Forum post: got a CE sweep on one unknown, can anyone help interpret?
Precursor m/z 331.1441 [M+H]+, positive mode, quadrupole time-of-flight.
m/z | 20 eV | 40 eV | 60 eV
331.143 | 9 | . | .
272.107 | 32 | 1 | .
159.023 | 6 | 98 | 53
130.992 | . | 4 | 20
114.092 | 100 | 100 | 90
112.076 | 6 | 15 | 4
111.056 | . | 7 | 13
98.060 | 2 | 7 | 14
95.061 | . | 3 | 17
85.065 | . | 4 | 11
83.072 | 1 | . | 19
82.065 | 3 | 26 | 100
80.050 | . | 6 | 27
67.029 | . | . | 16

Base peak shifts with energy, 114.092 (C6H12NO+) first, then 82.065 (C5H8N+) at the top of the ramp.
Base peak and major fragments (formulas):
272.107 C11H18N3O3S+, 130.992 C3H3N2O2S+, 114.092 C6H12NO+, 112.076 C6H10NO+, 111.056 C5H7N2O+, 98.060 C5H8NO+, 95.061 C5H7N2+, 85.065 C5H9O+
Which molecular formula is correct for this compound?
C13H22N4O4S
Predicted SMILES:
CCn1cc(S(=O)(=O)N2CCCC2(COC)C(=O)NC)cn1
